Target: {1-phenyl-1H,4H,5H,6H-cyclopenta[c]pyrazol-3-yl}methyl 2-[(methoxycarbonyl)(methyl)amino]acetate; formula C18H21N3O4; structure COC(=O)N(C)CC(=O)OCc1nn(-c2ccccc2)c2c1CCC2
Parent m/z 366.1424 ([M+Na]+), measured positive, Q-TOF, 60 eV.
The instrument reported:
[67.054:14]
[77.039:47] C6H5+
[104.050:21] C7H6N+
[117.057:48]
[128.049:16]
[130.066:30]
[142.066:15]
[155.061:16] C10H7N2+
[156.082:82]
[168.078:18]
[169.077:32] C11H9N2+
[170.097:25]
[182.084:16] C12H10N2+
[195.091:14]
[196.098:14]
[197.108:100] C13H13N2+
CCS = 182.5
